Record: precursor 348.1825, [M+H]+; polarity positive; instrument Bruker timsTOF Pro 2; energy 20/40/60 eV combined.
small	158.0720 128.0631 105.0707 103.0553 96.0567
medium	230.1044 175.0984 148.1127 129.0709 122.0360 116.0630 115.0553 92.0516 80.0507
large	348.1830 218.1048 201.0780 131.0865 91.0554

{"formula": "C20H21N5O", "smiles": "C(NC(=O)Nc1ccn(Cc2ccncc2)n1)C1CC1c1ccccc1"}
